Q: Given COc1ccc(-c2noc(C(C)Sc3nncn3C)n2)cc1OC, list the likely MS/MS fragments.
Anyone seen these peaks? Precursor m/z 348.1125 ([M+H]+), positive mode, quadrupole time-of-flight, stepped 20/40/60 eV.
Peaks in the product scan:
m_z=69.045 h=26 assignment=C3H5N2+ / m_z=84.056 h=28 assignment=C3H6N3+
m_z=116.028 h=86 assignment=C3H6N3S+ / m_z=142.044 h=666 assignment=C5H8N3S+
m_z=144.040 h=35 / m_z=170.039 h=999
m_z=172.035 h=51 / m_z=191.082 h=41 assignment=C10H11N2O2+
CCS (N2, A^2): 184.1
